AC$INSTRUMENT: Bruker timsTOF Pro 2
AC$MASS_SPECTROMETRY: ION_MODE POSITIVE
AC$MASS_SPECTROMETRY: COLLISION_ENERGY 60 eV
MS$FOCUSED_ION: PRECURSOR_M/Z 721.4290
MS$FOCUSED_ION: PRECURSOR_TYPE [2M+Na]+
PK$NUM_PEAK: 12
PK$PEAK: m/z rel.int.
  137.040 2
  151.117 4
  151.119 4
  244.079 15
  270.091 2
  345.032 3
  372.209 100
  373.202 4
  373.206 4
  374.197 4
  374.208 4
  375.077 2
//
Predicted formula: C19H31N3OS. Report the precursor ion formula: C38H62N6NaO2S2+. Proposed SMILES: CC(C)Sc1ccc(C(C)NC(=O)N2CCC(CN(C)C)C2)cc1.
